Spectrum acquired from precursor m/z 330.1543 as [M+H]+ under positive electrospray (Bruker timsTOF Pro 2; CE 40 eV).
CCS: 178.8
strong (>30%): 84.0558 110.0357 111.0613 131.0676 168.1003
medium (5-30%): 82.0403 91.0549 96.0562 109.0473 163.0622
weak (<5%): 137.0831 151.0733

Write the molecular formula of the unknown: C14H18F3N5O. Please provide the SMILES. N#CCCn1ccc(NC(=O)NC(C2CCCC2)C(F)(F)F)n1.
